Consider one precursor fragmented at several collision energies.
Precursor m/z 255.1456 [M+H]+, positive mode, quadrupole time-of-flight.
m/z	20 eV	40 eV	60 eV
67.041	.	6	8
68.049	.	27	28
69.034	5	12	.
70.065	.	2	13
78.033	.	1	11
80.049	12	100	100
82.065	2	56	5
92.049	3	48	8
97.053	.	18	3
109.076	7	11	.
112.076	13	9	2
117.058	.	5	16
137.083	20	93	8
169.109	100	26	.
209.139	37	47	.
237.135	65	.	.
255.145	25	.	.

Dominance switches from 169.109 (C7H13N4O+) to 80.049 (C5H6N+) across the collision energy range.
Q: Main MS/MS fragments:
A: 237.135 C11H17N4O2+; 169.109 C7H13N4O+; 137.083 C6H9N4+; 117.058 C8H7N+; 112.076 C6H10NO+; 92.049 C6H6N+; 82.065 C5H8N+; 80.049 C5H6N+
Q: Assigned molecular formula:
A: C11H18N4O3
Q: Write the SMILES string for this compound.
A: COC1CN(C(=O)C(C)(C)O)CC1c1c[nH]nn1
Q: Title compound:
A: 2-hydroxy-1-[(3S,4S)-3-methoxy-4-(1H-1,2,3-triazol-4-yl)pyrrolidin-1-yl]-2-methylpropan-1-one
